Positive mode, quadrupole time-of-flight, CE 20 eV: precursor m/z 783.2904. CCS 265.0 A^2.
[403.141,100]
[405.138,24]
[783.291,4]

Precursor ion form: [2M+Na]+. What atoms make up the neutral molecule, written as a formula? C19H25ClN2O4.
